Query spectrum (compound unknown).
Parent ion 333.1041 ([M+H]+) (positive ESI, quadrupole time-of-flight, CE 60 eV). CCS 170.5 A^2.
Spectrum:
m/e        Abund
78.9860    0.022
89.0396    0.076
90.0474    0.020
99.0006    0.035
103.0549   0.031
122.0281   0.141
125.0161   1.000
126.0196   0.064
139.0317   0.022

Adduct [M+H]+ -> M = 333.1041 - 1.0073 = 332.0968 Da
formula_candidates=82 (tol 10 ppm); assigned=C14H21ClN2O3S; error=+2.1 ppm; rdbe=5
Main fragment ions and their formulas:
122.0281 C3H8NO2S+, loss of C11H14ClNO
89.0396 C7H5+, loss of C7H17ClN2O3S
Answer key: N-[1-(2-chlorophenyl)-2-methylpropan-2-yl]-2-methanesulfonamidopropanamide (C14H21ClN2O3S); SMILES CC(NS(C)(=O)=O)C(=O)NC(C)(C)Cc1ccccc1Cl
